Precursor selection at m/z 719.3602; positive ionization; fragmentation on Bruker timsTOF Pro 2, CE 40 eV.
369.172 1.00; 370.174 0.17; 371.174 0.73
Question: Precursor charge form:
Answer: [2M+Na]+
Question: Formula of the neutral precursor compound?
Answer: C22H24N2O2
